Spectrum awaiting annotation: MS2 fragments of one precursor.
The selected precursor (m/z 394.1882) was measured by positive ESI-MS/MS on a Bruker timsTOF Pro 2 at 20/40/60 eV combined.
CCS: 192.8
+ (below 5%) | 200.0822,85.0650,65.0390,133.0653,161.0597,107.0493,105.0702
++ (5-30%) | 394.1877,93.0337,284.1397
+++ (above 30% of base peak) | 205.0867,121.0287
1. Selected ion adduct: [M+H]+
2. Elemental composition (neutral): C21H23N5O3
3. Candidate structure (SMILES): Cc1ccc(-n2nc(C)cc2NC(=O)c2cccc(OCC3CCCO3)c2)nn1
